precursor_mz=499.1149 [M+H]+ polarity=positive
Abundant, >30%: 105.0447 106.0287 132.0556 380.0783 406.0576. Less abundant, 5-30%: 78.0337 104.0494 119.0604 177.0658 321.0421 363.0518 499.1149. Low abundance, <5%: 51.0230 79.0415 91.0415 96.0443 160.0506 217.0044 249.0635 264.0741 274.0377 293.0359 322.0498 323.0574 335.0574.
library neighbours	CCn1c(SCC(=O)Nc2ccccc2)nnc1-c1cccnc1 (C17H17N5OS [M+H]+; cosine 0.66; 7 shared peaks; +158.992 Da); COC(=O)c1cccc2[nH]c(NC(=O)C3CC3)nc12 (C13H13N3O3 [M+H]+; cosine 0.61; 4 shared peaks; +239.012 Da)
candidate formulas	C21H28ClN4O2PS2 (-0.7 ppm), C15H27ClF3N4O5PS (-0.8 ppm), C23H17F3N6O2S (-1.9 ppm), C17H31Cl2F2N2O4PS (-2.2 ppm), C22H24FO10P (-3.0 ppm); 263 CHNOPSFCl formulas within 5 ppm
formula	C23H17F3N6O2S
smiles	O=C(CSc1nnc(-c2ccncc2)n1-c1cccc(C(F)(F)F)c1)NC(=O)Nc1ccccc1
name	N-phenyl-N'-[({5-(4-pyridinyl)-4-[3-(trifluoromethyl)phenyl]-4H-1,2,4-triazol-3-yl}sulfanyl)acetyl]urea
instrument	Orbitrap ID-X
collision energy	stepped or merged NCE 15/20/30/60
